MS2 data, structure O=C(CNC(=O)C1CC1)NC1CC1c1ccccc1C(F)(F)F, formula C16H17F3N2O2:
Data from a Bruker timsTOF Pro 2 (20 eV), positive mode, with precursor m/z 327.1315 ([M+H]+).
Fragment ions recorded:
big peaks, > 30 %	98.060 [C5H8NO+], 126.055 [C6H8NO2+], 185.058 [C10H8F3+], 202.084 [C10H11F3N+]
mid-size peaks, 5–30 %	162.072, 165.052, 182.078, 259.106 [C12H14F3N2O+], 309.121 [C16H16F3N2O+]
small peaks, ≤ 5 %	69.034 [C4H5O+], 327.133 [C16H18F3N2O2+]
